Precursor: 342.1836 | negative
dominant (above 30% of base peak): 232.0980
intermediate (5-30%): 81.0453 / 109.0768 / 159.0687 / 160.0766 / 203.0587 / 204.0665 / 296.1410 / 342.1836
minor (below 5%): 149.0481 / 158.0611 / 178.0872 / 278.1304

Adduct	[M-H]-
Neutral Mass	343.1896
Formula	C19H25N3O3
Fragments	296.1410 C17H18N3O2-, 232.0980 C13H14NO3-, 204.0665 C11H10NO3-, 203.0587 C11H9NO3-, 160.0766 C10H10NO-, 159.0687 C10H9NO-, 109.0768 C6H9N2-, 81.0453 C4H5N2-
Rdbe	9
Groups	ester; ketone; pyrazole
Smiles	C1(C(=O)OCC)=C(C)NC2=C(C(=O)CCC2)C1c1cnn(CC)c1C
Instrument	Orbitrap ID-X
Collision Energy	NCE 45%
